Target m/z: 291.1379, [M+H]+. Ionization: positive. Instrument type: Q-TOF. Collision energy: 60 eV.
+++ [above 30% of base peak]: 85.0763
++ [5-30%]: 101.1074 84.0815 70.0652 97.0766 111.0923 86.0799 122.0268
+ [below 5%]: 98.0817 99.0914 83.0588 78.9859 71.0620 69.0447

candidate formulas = C10H16F2N6O2 (+1.2 ppm), C12H20ClFN4O (-1.2 ppm), C12H22N2O4S (+2.1 ppm), C17H19FO3 (-4.1 ppm), C18H17F3 (+8.2 ppm); 28 CHNOPSFCl formulas within 10 ppm
formula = C12H22N2O4S
fragments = 101.1074 C5H13N2+, 84.0815 C5H10N+, 70.0652 C4H8N+
rdbe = 3
groups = amide; sulfonamide; piperazine
smiles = C1CC1COCC(=O)N1CCN(S(C)(=O)=O)C(C)C1
name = 2-(cyclopropylmethoxy)-1-[(3S)-4-methanesulfonyl-3-methylpiperazin-1-yl]ethan-1-one
